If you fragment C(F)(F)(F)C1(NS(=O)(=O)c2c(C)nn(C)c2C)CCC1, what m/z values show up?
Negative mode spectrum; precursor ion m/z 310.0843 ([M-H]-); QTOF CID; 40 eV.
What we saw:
+++ (> 30 %):
68.996	172.031	197.025	212.049	282.051
++ (5–30 %):
107.062	108.070	109.076	240.082
+ (≤ 5 %):
63.962	95.064	134.034	188.053	200.056	213.059	240.093
